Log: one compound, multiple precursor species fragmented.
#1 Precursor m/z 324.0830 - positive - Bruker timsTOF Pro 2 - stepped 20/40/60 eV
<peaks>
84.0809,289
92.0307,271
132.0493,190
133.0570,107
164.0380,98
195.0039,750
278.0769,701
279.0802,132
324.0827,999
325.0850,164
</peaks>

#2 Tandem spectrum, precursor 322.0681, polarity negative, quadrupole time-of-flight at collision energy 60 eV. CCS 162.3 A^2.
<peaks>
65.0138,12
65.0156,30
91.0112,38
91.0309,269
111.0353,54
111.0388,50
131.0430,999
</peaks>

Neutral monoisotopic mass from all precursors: 323.0757 from 324.0830 as [M+H]+; 323.0754 from 322.0681 as [M-H]-.
Q: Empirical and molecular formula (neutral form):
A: C11H15F2N3O4S
Q: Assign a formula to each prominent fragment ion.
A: from the [M-H]- precursor, 131.0430 C5H5F2N2-, 111.0353 C5H4FN2-
Q: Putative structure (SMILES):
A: O=C(O)C1CCCCN1S(=O)(=O)c1cnn(CC(F)F)c1
